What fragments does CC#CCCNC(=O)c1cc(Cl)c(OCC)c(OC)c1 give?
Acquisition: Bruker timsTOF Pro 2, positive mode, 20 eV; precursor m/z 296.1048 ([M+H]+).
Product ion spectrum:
HIGH (over 30%): 185.0006 [C8H6ClO3+], 213.0320 [C10H10ClO3+], 268.0743 [C13H15ClNO3+], 296.1056 [C15H19ClNO3+]
LOW (up to 5%): 159.0223, 226.0637 [C11H13ClNO2+], 254.0952 [C13H17ClNO2+], 266.0590 [C13H13ClNO3+], 267.0664 [C13H14ClNO3+]
CCS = 170.5
